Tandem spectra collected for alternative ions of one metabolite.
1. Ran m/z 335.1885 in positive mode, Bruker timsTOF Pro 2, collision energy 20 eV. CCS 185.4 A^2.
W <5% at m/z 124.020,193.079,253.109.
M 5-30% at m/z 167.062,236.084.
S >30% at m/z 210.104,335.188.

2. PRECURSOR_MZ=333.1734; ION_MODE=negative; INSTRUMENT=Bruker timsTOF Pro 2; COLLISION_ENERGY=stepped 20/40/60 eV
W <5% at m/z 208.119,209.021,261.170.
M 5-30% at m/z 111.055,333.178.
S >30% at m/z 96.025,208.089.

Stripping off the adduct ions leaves 334.1812 from 335.1885 as [M+H]+; 334.1807 from 333.1734 as [M-H]-.
- Assigned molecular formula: C17H23FN4O2
- Give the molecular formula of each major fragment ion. from the [M-H]- precursor, 261.170 C14H21N4O-, 208.089 C10H11FN3O-, 111.055 C5H7N2O-, 96.025 C5H3FN-
- Resolved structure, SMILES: O=C(NC1CCCCC1)N1CCN(C(=O)c2ccncc2F)CC1
